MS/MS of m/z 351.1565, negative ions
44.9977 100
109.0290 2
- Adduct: [M+HCOO]-
- Computed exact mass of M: 306.1580
- Candidate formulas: C16H28ClFS (-0.4 ppm), C16H22N2O4 (+1.1 ppm), C9H19F5N6 (-2.7 ppm); 12 CHNOPSFCl formulas within 5 ppm
- Based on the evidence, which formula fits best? C16H22N2O4
- Substructures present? alcohol, urea, benzene ring
- Can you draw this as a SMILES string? O=C(NCC1COc2ccccc2O1)NC1CCC(O)CC1
- Which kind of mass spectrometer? Orbitrap ID-X
- Which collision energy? NCE 60
